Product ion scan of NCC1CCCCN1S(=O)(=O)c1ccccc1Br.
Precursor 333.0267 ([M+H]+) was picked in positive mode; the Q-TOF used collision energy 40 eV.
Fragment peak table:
79.0552:27[C6H7+] 81.0708:33[C6H9+] 82.0660:23[C5H8N+] 84.0809:100[C5H10N+] 94.0421:108 96.0813:57[C6H10N+] 97.0894:44[C6H11N+] 98.0970:115[C6H12N+] 154.9498:999[C6H4Br+] 182.9564:278 202.9180:25[C6H4BrOS+] 218.9115:685[C6H4BrO2S+] 261.9532:157[C8H9BrNO2S+] 316.0012:32[C12H15BrNO2S+]
Ion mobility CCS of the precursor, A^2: 162.8
